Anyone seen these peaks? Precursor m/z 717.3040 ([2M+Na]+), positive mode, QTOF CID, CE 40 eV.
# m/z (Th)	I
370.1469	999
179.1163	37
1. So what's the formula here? C14H20F3N5O2
